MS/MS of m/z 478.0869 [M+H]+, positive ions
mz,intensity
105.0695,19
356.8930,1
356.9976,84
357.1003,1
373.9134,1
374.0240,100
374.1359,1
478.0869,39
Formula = C21H21Cl2N5O2S
Fragments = 374.0240 C13H14Cl2N5O2S+; 356.9976 C13H11Cl2N4O2S+; 105.0695 C8H9+
Groups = amide; thioether; benzene ring; aryl chloride
Smiles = CC(NC(=O)CSc1nnc(CC(=O)Nc2ccc(Cl)c(Cl)c2)n1C)c1ccccc1
Instrument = Orbitrap ID-X
Collision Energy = NCE 20%
